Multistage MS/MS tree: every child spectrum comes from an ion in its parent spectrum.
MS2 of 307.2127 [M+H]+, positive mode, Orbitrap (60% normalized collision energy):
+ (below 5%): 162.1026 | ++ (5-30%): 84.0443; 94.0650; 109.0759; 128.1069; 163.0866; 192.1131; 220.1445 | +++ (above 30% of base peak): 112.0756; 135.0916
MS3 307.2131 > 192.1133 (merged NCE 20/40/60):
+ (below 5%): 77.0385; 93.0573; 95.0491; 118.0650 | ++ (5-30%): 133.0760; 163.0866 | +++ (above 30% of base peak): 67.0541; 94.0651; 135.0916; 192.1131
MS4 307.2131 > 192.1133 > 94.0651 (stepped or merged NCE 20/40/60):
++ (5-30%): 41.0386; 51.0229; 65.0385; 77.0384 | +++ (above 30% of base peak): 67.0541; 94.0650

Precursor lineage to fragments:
C16H27N4O2+ -(C6H13NO)-> C10H14N3O+ -(C4H6N2O)-> C6H8N+
Question: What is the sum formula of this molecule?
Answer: C16H26N4O2
Question: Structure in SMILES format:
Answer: Cc1nc2c([nH]1)CC(C(=O)NCCCN1CCOCC1)CC2
